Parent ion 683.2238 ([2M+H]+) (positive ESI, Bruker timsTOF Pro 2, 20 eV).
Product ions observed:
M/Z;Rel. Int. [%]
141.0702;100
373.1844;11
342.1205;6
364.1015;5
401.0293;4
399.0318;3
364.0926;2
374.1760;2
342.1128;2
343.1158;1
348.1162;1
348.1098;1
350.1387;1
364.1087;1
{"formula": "C19H19NO3S", "smiles": "O=S(=O)(CCO)c1ccc(NCc2cccc3ccccc23)cc1"}
